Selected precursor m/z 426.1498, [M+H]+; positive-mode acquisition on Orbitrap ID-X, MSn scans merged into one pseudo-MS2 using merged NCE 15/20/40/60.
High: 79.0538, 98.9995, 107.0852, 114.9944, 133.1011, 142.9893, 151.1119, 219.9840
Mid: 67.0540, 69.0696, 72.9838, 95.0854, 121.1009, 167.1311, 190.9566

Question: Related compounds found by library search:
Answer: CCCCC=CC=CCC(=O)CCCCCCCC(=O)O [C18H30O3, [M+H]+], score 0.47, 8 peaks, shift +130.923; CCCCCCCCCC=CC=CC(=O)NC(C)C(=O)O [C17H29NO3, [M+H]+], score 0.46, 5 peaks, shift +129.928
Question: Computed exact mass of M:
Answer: 425.1428
Question: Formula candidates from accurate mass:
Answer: C21H28ClNO4S (-0.5 ppm), C17H26F3N3O2S2 (+1.6 ppm), C15H23N9O2S2 (+2.1 ppm), C17H26F2NO7P (+2.4 ppm); 90 CHNOPSFCl formulas within 5 ppm
Question: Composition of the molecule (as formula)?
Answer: C21H28ClNO4S
Question: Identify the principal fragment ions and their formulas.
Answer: 151.1119 C10H15O+, 133.1011 C10H13+, 107.0852 C8H11+, 98.9995 C5H4Cl+, 79.0538 C6H7+
Question: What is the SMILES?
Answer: c1(S(=O)(=O)N2CC3(CCOCC3)C2C2CC2)cc(Cl)ccc1OCC1CCC1
